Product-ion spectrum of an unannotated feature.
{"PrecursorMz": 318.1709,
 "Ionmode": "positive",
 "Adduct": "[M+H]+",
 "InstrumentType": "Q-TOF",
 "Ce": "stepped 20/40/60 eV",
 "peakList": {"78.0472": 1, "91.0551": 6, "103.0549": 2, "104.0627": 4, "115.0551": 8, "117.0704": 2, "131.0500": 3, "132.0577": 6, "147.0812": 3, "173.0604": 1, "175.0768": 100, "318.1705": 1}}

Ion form [M+H]+; neutral M computed as 318.1709 - 1.0073 = 317.1636.
Filtering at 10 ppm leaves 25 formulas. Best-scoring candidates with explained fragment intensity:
C9H25FN5O4P +2.5 ppm, 85%
C18H23NO4 +2.9 ppm, 100%
C8H21F2N7O4 +4.1 ppm, 81%
C9H22F3N7S +8.4 ppm, 77%
Highest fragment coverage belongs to C18H23NO4, which deviates by +2.9 ppm and has RDBE 8.
Interpretation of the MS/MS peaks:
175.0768 C11H11O2+, loss of C7H13NO2
132.0577 C9H8O+, loss of C9H16NO3
131.0500 C9H7O+, loss of C9H17NO3
115.0551 C9H7+, loss of C9H17NO4
104.0627 C8H8+, loss of C10H16NO4
91.0551 C7H7+, loss of C11H17NO4; benzyl/tropylium
Annotated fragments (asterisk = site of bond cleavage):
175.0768 *C(=O)c1ccc(OC)c(C2CC2)c1
132.0577 *Oc1ccc(*)cc1C1CC1
131.0500 *Oc1ccc(*)cc1C1CC1
115.0551 *c1ccc(*)c(C2CC2)c1
Which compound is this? ethyl (2R)-1-(3-cyclopropyl-4-methoxybenzoyl)pyrrolidine-2-carboxylate, C18H23NO4, SMILES C1CC1c1cc(C(=O)N2CCCC2C(=O)OCC)ccc1OC.
